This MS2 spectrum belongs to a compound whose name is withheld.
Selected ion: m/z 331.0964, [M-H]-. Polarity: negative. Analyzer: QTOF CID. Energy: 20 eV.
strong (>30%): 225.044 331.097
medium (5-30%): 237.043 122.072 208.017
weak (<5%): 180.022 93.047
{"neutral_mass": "332.1040", "formula": "C16H17ClN4O2", "smiles": "CC(NC(=O)c1ccc(Cl)cc1)C(=O)N1CCc2[nH]ncc2C1"}
